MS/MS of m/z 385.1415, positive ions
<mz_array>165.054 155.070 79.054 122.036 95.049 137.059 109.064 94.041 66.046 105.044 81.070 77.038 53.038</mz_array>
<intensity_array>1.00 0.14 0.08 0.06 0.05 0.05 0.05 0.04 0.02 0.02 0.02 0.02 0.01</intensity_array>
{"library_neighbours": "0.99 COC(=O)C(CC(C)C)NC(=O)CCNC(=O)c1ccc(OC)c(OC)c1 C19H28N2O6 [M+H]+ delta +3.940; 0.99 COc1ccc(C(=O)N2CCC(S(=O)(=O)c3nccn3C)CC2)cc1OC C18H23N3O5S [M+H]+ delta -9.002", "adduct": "[M+H]+", "candidate_formulas": "C18H25FN2O2S2 (+0.2 ppm), C13H18ClFN10O (+1.2 ppm), C23H19F3O2 (+1.3 ppm), C17H24N2O6S (-3.3 ppm), C19H26FO3PS (+4.7 ppm); 66 CHNOPSFCl formulas within 5 ppm", "formula": "C17H24N2O6S", "fragments": "165.054 C9H9O3+, 137.059 C8H9O2+, 122.036 C7H6O2+, 95.049 C6H7O+, 79.054 C6H7+", "groups": "carboxylic acid; amide; methoxy; thioether; benzene ring", "smiles": "COc1ccc(C(=O)NCCC(=O)NC(CCSC)C(=O)O)cc1OC", "name": "N-((3,4-dimethoxyphenyl)carbonyl)-beta-alanylmethionine", "instrument": "Orbitrap ID-X", "collision_energy": "NCE 60%"}
